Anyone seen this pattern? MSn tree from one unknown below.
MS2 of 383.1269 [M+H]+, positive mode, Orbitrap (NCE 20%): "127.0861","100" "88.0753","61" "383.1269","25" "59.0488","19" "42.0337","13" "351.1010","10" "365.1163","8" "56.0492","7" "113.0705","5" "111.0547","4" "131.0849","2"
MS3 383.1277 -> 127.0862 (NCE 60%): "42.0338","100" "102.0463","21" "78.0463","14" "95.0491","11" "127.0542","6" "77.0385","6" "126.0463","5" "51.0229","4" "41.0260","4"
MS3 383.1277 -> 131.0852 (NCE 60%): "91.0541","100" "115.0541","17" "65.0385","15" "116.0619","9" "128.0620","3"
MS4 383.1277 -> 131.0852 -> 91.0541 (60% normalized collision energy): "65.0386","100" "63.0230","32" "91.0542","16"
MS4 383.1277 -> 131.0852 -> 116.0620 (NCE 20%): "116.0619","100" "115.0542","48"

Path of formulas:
C17H23N2O6S+ -(C11H12O5S)-> C6H11N2O+
C17H23N2O6S+ -(C7H12N2O6S)-> C10H11+ -(C3H4)-> C7H7+
C17H23N2O6S+ -(C7H12N2O6S)-> C10H11+ -(CH3)-> C9H8+
Q: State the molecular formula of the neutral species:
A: C17H22N2O6S
Q: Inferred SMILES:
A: COCCN1CN(S(=O)(=O)c2cc(C(=O)O)cc3c2CCCC3)CC1=O
